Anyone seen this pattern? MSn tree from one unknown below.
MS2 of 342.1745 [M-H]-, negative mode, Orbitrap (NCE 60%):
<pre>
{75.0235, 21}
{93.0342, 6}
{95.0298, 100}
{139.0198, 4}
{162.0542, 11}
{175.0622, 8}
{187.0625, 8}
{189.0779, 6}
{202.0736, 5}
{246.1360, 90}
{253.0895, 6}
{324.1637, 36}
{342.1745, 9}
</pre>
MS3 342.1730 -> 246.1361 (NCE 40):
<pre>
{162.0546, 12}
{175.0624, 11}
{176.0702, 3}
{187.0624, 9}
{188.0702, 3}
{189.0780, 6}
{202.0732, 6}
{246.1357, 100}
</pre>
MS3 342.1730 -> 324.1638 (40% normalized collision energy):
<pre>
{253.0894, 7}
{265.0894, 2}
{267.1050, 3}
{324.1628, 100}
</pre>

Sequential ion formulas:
C18H21FN5O- -(C6H5F)-> C12H16N5O-
C18H21FN5O- -(H2O)-> C18H19FN5-
Formula: C18H22FN5O
Smiles: Cc1nc(N2CCN(C)CC2)nc(C)c1NC(=O)c1cccc(F)c1
